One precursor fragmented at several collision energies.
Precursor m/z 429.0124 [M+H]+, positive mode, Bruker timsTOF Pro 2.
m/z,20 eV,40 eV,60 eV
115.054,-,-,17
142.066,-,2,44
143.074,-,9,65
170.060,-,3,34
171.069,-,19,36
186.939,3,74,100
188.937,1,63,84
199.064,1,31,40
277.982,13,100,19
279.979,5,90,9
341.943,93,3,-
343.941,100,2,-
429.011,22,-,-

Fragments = 341.943 C12H9BrNO4S+, 277.982 C12H9BrNO2+, 186.939 C6H4BrO2+, 170.060 C11H8NO+
Formula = C16H17BrN2O5S
Smiles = Cc1cc(Br)oc1C(=O)Nc1ccc(S(=O)(=O)N2CCOCC2)cc1
